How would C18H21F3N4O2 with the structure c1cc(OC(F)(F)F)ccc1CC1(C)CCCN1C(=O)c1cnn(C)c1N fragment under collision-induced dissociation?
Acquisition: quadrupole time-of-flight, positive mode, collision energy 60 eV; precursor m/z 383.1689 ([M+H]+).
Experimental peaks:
- Minor (below 5%): 135.0614; 189.0526; 215.0689
- Intermediate (5-30%): 81.0457; 82.0298; 84.0816; 97.0405; 97.0641; 98.0719; 103.0547; 107.0247; 109.0451; 115.0549; 123.0669; 129.0703; 201.0528
- Dominant (above 30% of base peak): 124.0512; 175.0372
